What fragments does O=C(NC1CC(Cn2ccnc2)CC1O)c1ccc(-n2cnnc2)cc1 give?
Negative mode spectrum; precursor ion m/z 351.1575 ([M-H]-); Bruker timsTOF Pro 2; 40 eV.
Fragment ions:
67.0307  26 C3H3N2-,
81.0455  6 C4H5N2-,
142.0380  6,
144.0570  100 C8H6N3-,
187.0616  5 C9H7N4O-,
199.0627  10 C10H7N4O-,
283.1731  4,
349.1385  11
